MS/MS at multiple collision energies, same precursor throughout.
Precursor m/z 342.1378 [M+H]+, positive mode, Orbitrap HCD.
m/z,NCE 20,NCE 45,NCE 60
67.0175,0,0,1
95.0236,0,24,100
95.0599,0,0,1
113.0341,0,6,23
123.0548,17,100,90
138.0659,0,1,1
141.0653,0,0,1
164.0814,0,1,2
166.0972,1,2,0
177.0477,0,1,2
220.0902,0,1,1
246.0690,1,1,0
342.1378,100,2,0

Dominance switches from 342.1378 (C17H20N5OS+) to 95.0236 (C4H3N2O+) across the collision energy range.
{"formula": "C17H19N5OS", "smiles": "CCn1nccc1C(=O)N1CCN(c2nc3ccccc3s2)CC1"}
